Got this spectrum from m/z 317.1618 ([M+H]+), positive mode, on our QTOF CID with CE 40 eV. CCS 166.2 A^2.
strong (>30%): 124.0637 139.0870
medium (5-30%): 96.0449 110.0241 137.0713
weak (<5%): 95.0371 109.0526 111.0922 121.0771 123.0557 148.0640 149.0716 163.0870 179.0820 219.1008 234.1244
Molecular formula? C16H20N4O3
Top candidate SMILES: Cc1cc(C(=O)N2CCC(Oc3cccnc3N(C)C)C2)no1
